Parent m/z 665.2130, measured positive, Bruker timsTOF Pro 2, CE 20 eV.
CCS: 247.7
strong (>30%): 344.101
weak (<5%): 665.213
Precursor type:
[2M+Na]+
Calc. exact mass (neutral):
321.1113
Molecular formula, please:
C18H15N3O3
